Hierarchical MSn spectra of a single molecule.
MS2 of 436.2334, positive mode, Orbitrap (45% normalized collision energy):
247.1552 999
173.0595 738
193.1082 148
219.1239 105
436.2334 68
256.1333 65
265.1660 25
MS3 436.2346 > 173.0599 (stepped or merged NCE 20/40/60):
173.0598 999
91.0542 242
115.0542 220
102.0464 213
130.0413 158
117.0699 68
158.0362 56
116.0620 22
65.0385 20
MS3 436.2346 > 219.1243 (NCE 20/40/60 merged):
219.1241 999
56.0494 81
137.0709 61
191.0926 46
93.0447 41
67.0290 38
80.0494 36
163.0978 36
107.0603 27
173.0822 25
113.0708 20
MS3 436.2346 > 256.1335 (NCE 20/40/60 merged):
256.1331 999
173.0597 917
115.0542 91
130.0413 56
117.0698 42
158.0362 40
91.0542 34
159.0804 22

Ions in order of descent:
C24H30N5O3+ -(C13H21N5O)-> C11H9O2+
C24H30N5O3+ -(C13H15NO2)-> C11H15N4O+
C24H30N5O3+ -(C8H12N4O)-> C16H18NO2+
Ion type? [M+H]+
MolecularFormula: C24H29N5O3
SMILES: CCc1ccc2occ(C(=O)NC3CCCN(c4cc(N5CCOCC5)ncn4)C3)c2c1
